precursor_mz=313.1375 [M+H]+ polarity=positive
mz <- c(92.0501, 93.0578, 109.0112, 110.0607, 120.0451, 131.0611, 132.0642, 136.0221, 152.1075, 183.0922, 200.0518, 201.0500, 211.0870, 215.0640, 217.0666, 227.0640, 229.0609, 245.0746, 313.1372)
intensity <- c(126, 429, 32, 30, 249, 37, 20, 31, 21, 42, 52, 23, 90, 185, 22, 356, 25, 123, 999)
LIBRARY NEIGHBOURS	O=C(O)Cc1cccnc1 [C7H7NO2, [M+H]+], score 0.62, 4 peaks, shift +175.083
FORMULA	C18H20N2OS
PRECURSOR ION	C18H21N2OS+
FRAGMENTS	227.0640 C13H11N2S+, 120.0451 C7H6NO+, 93.0578 C6H7N+
SMILES	Cc1ccc(C(=O)Nc2ccccc2SC2CCCC2)cn1
INSTRUMENT	Bruker timsTOF Pro 2
COLLISION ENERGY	20/40/60 eV combined
CCS	180.9
